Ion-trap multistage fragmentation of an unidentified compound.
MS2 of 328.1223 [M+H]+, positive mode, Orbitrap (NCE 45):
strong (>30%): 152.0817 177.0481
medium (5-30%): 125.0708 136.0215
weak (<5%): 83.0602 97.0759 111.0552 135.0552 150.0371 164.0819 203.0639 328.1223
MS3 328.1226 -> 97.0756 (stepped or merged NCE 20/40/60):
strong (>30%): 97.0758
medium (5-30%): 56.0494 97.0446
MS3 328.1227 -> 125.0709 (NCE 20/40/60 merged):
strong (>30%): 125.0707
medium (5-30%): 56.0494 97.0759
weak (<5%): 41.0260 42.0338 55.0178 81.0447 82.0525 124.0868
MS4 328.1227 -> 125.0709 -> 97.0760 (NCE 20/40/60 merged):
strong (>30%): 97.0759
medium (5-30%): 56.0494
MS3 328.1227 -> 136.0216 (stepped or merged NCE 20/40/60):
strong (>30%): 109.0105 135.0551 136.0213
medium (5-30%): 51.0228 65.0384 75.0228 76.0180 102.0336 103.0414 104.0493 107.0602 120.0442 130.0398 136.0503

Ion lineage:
C16H18N5OS+ -(C9H12N4O)-> C7H6NS+
- Identify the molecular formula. C16H17N5OS
- Which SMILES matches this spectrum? COc1nccnc1N1CCN(c2nsc3ccccc23)CC1
- Give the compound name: 3-[4-(3-methoxypyrazin-2-yl)piperazin-1-yl]-1,2-benzothiazole
